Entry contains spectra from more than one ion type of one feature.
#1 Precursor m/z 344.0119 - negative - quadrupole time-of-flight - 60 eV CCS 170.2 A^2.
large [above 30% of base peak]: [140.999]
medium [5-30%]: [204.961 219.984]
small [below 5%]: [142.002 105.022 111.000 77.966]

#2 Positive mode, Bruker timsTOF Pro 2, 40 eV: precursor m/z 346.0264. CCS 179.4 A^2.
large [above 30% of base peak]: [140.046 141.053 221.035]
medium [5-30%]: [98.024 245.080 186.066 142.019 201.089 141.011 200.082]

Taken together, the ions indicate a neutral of 345.0192 from 344.0119 as [M-H]-; 345.0191 from 346.0264 as [M+H]+.
Question: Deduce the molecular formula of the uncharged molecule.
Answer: C12H12ClN3O5S
Question: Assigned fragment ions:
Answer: from the [M-H]- precursor, 219.984 C7H7ClNO3S-
Question: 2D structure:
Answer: COc1ccc(S(=O)(=O)Nc2cc(C(=O)O)n(C)n2)cc1Cl
